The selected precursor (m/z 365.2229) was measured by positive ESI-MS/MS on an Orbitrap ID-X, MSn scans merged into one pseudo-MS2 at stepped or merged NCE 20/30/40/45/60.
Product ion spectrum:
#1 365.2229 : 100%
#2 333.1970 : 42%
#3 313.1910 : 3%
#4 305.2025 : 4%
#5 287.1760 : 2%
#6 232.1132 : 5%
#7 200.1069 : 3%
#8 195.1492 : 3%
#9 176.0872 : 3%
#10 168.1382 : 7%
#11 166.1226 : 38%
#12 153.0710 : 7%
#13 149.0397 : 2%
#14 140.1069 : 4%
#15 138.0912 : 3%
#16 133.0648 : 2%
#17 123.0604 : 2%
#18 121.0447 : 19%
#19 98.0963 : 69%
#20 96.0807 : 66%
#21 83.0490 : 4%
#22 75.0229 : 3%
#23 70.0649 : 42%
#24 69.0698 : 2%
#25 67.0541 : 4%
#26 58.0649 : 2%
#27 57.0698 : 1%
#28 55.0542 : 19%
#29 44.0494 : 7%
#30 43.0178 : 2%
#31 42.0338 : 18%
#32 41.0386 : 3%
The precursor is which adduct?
[M+H]+
What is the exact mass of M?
364.2162
Molecular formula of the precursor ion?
C20H30FN2O3+
Mass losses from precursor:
CH4O (methanol) to 333.1970
Q: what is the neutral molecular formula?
C20H29FN2O3
Total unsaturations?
7
Functional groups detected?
amide, methoxy, tertiary amine, benzene ring, piperidine, aryl fluoride
Deduced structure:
COC(C)(C(=O)NC1CCN(CC2CCOC2)CC1)c1ccccc1F
